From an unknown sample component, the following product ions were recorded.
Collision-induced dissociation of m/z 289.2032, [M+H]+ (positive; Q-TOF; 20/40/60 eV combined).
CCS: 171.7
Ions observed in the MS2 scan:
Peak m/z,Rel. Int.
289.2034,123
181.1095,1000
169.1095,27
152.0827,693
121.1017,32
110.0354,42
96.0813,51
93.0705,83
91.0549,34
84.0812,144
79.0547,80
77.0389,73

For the [M+H]+ case the neutral comes to 289.2032 - 1.0073 = 288.1959 Da.
Considering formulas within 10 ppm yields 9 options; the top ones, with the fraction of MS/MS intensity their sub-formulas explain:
C13H25FN4O2 -0.8 ppm, 19%
C16H24N4O +3.2 ppm, 100%
C16H32S2 +4.8 ppm, 44%
C9H21FN10 +8.5 ppm, 22%
C16H24N4O accounts for m/z 152.0827 as C7H10N3O+, something the runner-up C16H32S2 cannot do.
Selected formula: C16H24N4O (error +3.2 ppm, RDBE 7).
Product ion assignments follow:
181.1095 C8H13N4O+, loss of C8H12
152.0827 C7H10N3O+, loss of C9H15N
93.0705 C7H9+, loss of C9H16N4O
84.0812 C5H10N+, loss of C11H15N3O
79.0547 C6H7+, loss of C10H18N4O
Confirmed: Cc1c(C(=O)N2CC(C3CC3)C2C2CC2)nnn1C(C)C (C16H24N4O).
